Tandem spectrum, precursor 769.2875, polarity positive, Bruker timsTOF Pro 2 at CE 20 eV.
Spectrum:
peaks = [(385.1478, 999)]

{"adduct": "[2M+H]+", "formula": "C20H18F2N4O2", "precursor_ion": "C40H37F4N8O4+", "rdbe": "13"}
